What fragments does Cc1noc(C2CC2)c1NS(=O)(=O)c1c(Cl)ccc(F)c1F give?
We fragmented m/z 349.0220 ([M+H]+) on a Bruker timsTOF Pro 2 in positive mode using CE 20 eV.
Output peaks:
above 30% of base peak | 194.9481, 138.0793, 349.0225, 69.0343
5-30% | 123.0558, 112.0763, 69.0456, 110.0841, 109.0766, 95.0607, 126.0424
below 5% | 137.0715
Collision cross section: 168.3
